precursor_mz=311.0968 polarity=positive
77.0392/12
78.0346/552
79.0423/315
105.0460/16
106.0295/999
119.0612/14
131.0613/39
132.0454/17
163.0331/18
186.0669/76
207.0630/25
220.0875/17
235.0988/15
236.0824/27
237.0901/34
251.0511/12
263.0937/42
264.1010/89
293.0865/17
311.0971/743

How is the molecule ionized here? [M+H]+
Exact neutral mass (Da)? 310.0888
Formula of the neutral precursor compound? C16H14N4OS
Major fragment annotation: 264.1010 C15H12N4O+, 186.0669 C10H8N3O+, 106.0295 C6H4NO+, 79.0423 C5H5N+, 78.0346 C5H4N+
Which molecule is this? N-[4-(methylsulfanyl)-1-phenyl-1H-pyrazol-5-yl]pyridine-3-carboxamide
Connectivity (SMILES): CSc1cnn(-c2ccccc2)c1NC(=O)c1cccnc1
Instrument: Bruker timsTOF Pro 2
Which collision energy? 20/40/60 eV combined
CCS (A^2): 173.1
